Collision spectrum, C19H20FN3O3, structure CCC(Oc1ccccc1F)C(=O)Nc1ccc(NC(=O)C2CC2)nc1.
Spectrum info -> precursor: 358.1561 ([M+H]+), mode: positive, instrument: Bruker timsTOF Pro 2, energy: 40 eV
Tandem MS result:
133.0765 (34), 136.0510 (61), 147.0561 (56), 150.1032 (137), 161.0718 (170), 164.0826 (303), 177.0899 (67), 178.0974 (46), 179.1055 (92), 186.0672 (40), 200.1190 (127), 204.0772 (43), 214.0983 (294), 218.1292 (100), 228.1138 (39), 232.1087 (999), 246.1240 (74), 247.1298 (41), 290.1307 (52), 340.1454 (34)
CCS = 192.0
